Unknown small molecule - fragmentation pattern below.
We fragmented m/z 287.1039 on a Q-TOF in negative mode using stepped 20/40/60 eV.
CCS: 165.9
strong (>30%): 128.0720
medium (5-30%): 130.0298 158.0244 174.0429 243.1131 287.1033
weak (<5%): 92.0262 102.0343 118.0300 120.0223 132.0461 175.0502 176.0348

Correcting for [M-H]-, the parent compound comes out at 287.1039 + 1.0073 = 288.1112 Da.
How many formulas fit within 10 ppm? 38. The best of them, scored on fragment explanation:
C15H16N2O4 +0.6 ppm, 100%
C8H16N8O2S -1.8 ppm, 93%
C9H17N6O3P +4.2 ppm, 91%
C8H13FN8O3 +5.9 ppm, 100%
C11H12N8O2 +9.9 ppm, 95%
Fragment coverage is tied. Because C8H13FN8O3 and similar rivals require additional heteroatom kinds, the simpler C15H16N2O4 is chosen (+0.6 ppm; RDBE 9).
Fragments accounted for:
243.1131 C14H15N2O2-, loss of carbon dioxide (CO2)
174.0429 C9H6N2O2-, loss of C6H9O2
158.0244 C9H4NO2-, loss of C6H11NO2
130.0298 C8H4NO-, loss of C7H11NO3
128.0720 C6H10NO2-, loss of C9H5NO2
Identified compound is 1-[2-(1,2-benzoxazol-3-yl)acetyl]piperidine-3-carboxylic acid; C15H16N2O4; c12ccccc1onc2CC(=O)N1CCCC(C(=O)O)C1
